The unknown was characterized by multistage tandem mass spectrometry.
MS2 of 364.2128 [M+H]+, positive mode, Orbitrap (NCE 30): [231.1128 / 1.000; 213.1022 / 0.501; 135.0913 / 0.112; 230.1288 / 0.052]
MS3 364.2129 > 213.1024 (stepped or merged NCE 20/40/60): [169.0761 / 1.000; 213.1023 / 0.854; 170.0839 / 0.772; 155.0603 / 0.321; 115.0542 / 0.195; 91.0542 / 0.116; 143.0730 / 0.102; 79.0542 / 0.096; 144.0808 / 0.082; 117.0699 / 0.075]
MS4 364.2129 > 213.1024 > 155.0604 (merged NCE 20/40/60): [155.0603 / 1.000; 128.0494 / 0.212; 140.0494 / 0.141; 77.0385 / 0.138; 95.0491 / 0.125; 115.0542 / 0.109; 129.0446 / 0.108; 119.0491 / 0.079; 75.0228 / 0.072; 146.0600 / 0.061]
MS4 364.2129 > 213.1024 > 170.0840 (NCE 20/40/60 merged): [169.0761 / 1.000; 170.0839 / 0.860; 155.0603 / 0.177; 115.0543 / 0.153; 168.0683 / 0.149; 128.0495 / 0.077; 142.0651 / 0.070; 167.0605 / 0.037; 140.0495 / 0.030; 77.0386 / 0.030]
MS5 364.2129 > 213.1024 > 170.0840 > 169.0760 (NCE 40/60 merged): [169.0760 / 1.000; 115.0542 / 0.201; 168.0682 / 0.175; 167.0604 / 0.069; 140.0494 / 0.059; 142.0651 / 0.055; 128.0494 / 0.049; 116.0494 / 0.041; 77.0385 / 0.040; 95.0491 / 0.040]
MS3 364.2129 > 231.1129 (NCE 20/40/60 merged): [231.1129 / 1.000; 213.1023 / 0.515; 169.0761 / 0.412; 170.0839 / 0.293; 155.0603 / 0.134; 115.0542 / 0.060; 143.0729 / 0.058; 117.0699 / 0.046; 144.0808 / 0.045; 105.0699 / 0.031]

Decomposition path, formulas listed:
C21H26N5O+ -(C8H13N3)-> C13H13N2O+ -(C3H6O)-> C10H7N2+
C21H26N5O+ -(C8H13N3)-> C13H13N2O+ -(C2H3O)-> C11H10N2+ -(H)-> C11H9N2+
C21H26N5O+ -(C10H13)-> C11H13N5O+
- Write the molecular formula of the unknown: C21H25N5O
- Identify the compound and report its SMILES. Cc1cc(C)cc(-n2nc(C(=O)N3CCCCC3c3cn[nH]c3)cc2C)c1
